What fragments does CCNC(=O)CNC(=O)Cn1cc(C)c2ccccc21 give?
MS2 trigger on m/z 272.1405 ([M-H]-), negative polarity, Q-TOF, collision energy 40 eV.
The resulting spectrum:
strong (>30%): 130.0667 101.0729
medium (5-30%): 127.0525 99.0567
Ion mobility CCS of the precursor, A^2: 169.2
